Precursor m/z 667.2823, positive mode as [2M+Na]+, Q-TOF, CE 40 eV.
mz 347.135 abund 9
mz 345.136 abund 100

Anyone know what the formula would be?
C15H22N4O2S
Formula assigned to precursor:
C30H44N8NaO4S2+
